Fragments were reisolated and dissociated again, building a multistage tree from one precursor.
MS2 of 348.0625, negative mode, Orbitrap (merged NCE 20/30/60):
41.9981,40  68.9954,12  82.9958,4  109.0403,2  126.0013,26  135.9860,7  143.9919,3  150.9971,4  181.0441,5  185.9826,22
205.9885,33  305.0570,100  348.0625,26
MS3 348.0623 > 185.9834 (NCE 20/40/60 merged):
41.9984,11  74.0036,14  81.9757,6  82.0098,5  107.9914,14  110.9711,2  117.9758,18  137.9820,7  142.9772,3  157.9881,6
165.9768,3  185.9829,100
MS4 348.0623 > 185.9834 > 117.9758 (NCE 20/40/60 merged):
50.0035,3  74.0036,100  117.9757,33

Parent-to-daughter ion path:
C13H13F3N3O3S- -(C6H11FN2O2)-> C7H2F2NOS-
Adduct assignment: [M-H]-
Provide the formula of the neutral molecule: C13H14F3N3O3S
What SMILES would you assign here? c1ccc(C(=O)NC2(C(F)(F)F)NC(=O)N(CC(C)C)C2=O)s1
